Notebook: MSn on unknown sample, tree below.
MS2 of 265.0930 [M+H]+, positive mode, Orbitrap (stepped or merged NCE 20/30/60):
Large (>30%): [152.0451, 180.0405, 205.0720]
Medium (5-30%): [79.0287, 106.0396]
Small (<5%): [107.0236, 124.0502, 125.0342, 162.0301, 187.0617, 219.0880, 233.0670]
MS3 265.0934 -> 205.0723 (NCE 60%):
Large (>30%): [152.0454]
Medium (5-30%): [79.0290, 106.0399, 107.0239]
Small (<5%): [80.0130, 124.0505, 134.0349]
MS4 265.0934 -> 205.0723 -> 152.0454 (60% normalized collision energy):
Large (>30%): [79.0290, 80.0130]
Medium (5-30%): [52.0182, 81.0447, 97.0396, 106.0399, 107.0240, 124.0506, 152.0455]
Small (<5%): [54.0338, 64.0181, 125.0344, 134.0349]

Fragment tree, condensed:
C11H13N4O4+ -(C2H4O2)-> C9H9N4O2+ -(C3H3N)-> C6H6N3O2+
Which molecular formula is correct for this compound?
C11H12N4O4
Report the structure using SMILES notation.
COC(=O)C(C)NC(=O)c1ccc2[nH]c(=O)[nH]c2n1
